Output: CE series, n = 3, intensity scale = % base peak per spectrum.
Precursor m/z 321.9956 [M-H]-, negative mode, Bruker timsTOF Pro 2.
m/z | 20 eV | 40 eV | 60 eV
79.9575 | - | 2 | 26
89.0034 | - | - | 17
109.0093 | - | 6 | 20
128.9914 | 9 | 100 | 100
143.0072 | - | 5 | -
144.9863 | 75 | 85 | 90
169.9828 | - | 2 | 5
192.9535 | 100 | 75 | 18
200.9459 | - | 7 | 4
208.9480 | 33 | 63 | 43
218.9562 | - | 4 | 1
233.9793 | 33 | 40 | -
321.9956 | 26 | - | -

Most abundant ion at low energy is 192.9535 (C6H3ClFO2S-); at high energy it is 128.9914 (C6H3ClF-).
- Fragment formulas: 233.9793 C8H6ClFNO2S-; 192.9535 C6H3ClFO2S-; 128.9914 C6H3ClF-; 79.9575 O3S-
- Assigned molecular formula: C11H11ClFNO5S
- Identify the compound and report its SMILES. O=C(O)C1COCCN1S(=O)(=O)c1ccc(F)c(Cl)c1
